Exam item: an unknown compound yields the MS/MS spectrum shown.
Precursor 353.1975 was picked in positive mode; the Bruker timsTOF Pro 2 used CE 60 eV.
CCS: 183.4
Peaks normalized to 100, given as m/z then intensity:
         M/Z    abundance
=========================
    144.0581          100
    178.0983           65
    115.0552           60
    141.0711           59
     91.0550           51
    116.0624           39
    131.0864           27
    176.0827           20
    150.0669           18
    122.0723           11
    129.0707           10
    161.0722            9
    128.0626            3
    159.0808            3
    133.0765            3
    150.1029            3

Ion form [M+H]+; neutral M computed as 353.1975 - 1.0073 = 352.1902.
formula_candidates=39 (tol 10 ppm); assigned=C20H24N4O2; error=+0.8 ppm; rdbe=11
Taking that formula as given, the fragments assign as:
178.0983 C9H12N3O+, loss of C11H13NO
144.0581 C8H6N3+, loss of C12H19NO2
141.0711 C11H9+, loss of C9H16N4O2
131.0864 C10H11+, loss of C10H14N4O2
116.0624 C9H8+, loss of C11H17N4O2
115.0552 C9H7+, loss of C11H18N4O2
91.0550 C7H7+, loss of C13H18N4O2; benzyl/tropylium
Substructure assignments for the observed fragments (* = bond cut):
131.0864 *C1C(C)C1c1ccccc1
116.0624 *C1C(*)C1c1ccccc1
115.0552 *C1C(*)C1c1ccccc1
91.0550 *C(*)c1ccccc1
Confirmed: CC1C(C(=O)N2CCC(c3nc(C(N)=O)c[nH]3)CC2)C1c1ccccc1 (C20H24N4O2).
